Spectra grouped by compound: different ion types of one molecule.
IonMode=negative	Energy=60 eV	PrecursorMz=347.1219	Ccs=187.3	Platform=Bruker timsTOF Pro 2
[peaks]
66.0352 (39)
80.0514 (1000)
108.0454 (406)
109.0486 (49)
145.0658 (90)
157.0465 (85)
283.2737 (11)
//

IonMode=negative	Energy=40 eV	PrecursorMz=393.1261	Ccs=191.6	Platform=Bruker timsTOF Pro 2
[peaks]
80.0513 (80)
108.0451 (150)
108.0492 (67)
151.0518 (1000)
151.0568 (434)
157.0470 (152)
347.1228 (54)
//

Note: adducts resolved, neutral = 348.1292 from 347.1219 as [M-H]-, 348.1279 from 393.1261 as [M+HCOO]-.
{"formula": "C18H18F2N2O3", "fragments": "from the [M-H]- precursor, 157.0465 C8H7F2O-; 145.0658 C10H9O-; 108.0454 C6H6NO-; 66.0352 C4H4N-", "name": "N-[6-(difluoromethoxy)-1,2,3,4-tetrahydronaphthalen-1-yl]-1-methyl-2-oxo-1,2-dihydropyridine-4-carboxamide", "smiles": "Cn1ccc(C(=O)NC2CCCc3cc(OC(F)F)ccc32)cc1=O"}
